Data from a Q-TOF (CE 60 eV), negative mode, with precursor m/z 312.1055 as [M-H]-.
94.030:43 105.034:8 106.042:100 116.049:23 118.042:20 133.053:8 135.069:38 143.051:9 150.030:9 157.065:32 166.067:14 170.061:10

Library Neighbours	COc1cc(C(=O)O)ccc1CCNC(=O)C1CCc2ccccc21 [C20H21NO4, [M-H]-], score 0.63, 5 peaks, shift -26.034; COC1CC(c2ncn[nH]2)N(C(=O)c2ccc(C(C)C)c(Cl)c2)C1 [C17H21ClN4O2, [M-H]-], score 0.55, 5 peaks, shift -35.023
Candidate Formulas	C15H17F2NO4 (+0.7 ppm), C10H15N7O5 (-2.2 ppm), C10H17F6NO3 (+4.8 ppm), C13H22F3NS2 (-5.7 ppm), C12H25Cl2N3S (-5.9 ppm); 40 CHNOPSFCl formulas within 10 ppm
Formula	C15H17F2NO4
Precursor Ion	C15H16F2NO4-
Groups	carboxylic acid; amide; methoxy; benzene ring
Smiles	COc1cc(C(=O)O)ccc1CCNC(=O)C1C(C)C1(F)F
